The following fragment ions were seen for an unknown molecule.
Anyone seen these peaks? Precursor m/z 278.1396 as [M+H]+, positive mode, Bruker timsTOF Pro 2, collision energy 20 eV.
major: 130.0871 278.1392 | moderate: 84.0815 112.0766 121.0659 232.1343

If [M+H]+ is correct, the neutral compound is 278.1396 - 1.0073 = 277.1323 Da.
Got 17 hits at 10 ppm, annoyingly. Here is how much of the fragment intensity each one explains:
C8H19N7O2S +0.8 ppm, 100%
C15H19NO4 +3.3 ppm, 100%
C9H20N5O3P +7.0 ppm, 100%
C8H16FN7O3 +8.9 ppm, 100%
C10H17F2N5O2 -9.8 ppm, 100%
Coverage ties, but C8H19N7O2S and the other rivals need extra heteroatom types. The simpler C15H19NO4 is right (+3.3 ppm; RDBE 7).
Identify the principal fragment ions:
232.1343 C14H18NO2+, loss of formic acid (or H2O + CO) (CH2O2)
130.0871 C6H12NO2+, loss of C9H8O2
121.0659 C8H9O+, loss of C7H11NO3; methoxybenzyl
112.0766 C6H10NO+, loss of C9H10O3
84.0815 C5H10N+, loss of C10H10O4
Each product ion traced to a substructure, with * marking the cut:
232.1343 *C1(C)CCN(C(=O)Cc2ccc(OC)cc2)C1
130.0871 *N1CCC(C)(C(=O)O)C1
121.0659 *Cc1ccc(OC)cc1
84.0815 *N1CCC(*)(C)C1
Note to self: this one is COc1ccc(CC(=O)N2CCC(C)(C(=O)O)C2)cc1, C15H19NO4.
